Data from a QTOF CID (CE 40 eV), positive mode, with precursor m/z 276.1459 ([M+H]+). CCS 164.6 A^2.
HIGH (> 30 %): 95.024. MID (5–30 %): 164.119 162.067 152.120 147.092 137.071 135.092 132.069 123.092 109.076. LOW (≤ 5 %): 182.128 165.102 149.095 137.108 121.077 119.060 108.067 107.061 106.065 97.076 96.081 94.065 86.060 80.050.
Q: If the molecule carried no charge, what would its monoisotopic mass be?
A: 275.1382
Q: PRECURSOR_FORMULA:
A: C13H18N5O2+
Q: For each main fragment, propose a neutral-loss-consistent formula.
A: 164.119 C9H14N3+, 109.076 C6H9N2+, 95.024 C4H3N2O+
Q: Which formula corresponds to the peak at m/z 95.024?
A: C4H3N2O+
Q: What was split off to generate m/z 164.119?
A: C4H4N2O2
Q: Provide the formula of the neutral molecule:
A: C13H17N5O2
Q: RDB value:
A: 8
Q: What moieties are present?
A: amide; pyrazole
Q: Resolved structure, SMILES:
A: Cc1nn(C)cc1C1OCCC1NC(=O)c1cc[nH]n1
Q: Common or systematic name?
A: N-[(2R,3S)-2-(1,3-dimethyl-1H-pyrazol-4-yl)oxolan-3-yl]-1H-pyrazole-3-carboxamide
